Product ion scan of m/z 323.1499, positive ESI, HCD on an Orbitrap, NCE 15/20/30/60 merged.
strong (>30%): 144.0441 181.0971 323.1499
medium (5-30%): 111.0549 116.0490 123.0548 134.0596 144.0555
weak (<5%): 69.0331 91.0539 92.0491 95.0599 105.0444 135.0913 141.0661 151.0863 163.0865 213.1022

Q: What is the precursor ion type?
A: [M+H]+
Q: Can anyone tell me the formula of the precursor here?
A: C18H19N4O2+
Q: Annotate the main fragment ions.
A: 163.0865 C9H11N2O+, 144.0555 C8H6N3+, 144.0441 C9H6NO+, 134.0596 C8H8NO+, 123.0548 C6H7N2O+, 116.0490 C8H6N+, 111.0549 C5H7N2O+
Q: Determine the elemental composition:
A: C18H18N4O2
Q: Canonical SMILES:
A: Cc1ccc(=O)n(CC2CN(C(=O)c3ccc4cc[nH]c4c3)C2)n1
